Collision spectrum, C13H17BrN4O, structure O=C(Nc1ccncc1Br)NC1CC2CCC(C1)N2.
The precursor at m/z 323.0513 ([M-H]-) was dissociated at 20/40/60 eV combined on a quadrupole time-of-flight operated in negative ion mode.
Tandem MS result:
m/z 78.9191 = 14 Br- | 91.0302 = 20 C5H3N2- | 170.9555 = 100 C5H4BrN2- | 323.0511 = 17 C13H16BrN4O-
